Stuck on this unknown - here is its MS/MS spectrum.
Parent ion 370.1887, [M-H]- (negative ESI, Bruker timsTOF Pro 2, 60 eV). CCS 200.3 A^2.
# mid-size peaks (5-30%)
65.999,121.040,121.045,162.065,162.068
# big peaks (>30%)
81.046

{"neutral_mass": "371.1957", "precursor_ion": "C19H24N5O3-", "fragments": "162.068 C8H8N3O-, 121.040 C6H5N2O-, 81.046 C4H5N2-", "formula": "C19H25N5O3", "rdbe": "10", "groups": "amide, pyrazole", "smiles": "C=CCNC(=O)C1(NC(=O)c2cc(Cn3cc(C)cn3)on2)CCCCC1"}
